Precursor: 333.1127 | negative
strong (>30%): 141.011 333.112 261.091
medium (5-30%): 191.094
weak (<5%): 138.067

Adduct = [M-H]-
Formula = C16H19ClN4O2
Smiles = Cc1ccc(Cl)c(OC(C)C(=O)Nc2nnc3n2CCCC3)c1
Instrument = Bruker timsTOF Pro 2
Collision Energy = 20 eV
Ccs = 182.5
